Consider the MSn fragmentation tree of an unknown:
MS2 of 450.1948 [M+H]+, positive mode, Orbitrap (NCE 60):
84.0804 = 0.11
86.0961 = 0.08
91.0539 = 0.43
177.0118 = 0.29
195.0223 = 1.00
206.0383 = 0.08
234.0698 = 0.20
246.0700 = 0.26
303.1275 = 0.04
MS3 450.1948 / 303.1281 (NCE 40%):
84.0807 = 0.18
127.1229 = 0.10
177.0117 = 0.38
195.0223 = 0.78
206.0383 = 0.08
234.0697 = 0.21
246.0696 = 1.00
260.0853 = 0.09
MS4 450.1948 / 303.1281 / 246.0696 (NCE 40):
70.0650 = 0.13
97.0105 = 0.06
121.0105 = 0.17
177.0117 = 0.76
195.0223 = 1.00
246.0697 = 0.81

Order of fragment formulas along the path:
C24H28N5O2S+, minus C9H9NO gives C15H19N4OS+, minus C3H7N gives C12H12N3OS+
Top-ranked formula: C24H27N5O2S. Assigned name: 1-BENZYL-3-{4-[3-(THIOPHEN-2-YL)-1H-PYRAZOLE-5-CARBONYL]-1,4-DIAZEPAN-1-YL}PYRROLIDIN-2-ONE. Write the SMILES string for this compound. O=C(c1cc(-c2cccs2)[nH]n1)N1CCCN(C2CCN(Cc3ccccc3)C2=O)CC1.
